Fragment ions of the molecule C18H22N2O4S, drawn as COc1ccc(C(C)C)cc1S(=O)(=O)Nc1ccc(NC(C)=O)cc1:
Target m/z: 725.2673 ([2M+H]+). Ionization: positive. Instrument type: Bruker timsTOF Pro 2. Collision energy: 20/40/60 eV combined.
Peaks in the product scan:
strong (>30%): 150.079 [C8H10N2O+] 363.137 [C18H23N2O4S+]
medium (5-30%): 108.069 [C6H8N2+] 107.060 [C6H7N2+]
weak (<5%): 149.070 [C8H9N2O+]
Collision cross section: 274.4
